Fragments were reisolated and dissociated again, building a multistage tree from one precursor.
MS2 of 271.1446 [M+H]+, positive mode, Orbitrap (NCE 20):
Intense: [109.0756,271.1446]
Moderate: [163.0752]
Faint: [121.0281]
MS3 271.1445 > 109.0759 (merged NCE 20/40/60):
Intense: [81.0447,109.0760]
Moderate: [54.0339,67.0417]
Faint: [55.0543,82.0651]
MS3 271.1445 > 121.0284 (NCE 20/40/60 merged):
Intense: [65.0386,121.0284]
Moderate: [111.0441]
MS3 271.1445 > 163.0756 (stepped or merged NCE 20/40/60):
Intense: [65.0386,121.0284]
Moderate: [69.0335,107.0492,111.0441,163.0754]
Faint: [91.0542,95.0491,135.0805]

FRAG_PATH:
C16H19N2O2+ -(C10H10O2)-> C6H9N2+
C16H19N2O2+ -(C9H14N2)-> C7H5O2+
C16H19N2O2+ -(C6H8N2)-> C10H11O2+
Molecular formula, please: C16H18N2O2
What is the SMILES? O=C(c1ccc(OCCCc2cnc[nH]2)cc1)C1CC1
Which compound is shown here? ciproxifan
